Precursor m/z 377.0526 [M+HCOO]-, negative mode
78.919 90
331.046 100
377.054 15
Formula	C13H18BrFN2O2
Fragments	331.046 C13H17BrFN2O2-, 78.919 Br-
Diagnostic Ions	78.919 = bromide
Smiles	CCC(O)CCNC(=O)NCc1cc(F)ccc1Br
Instrument	Bruker timsTOF Pro 2
Collision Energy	stepped 20/40/60 eV
Ccs	178.0
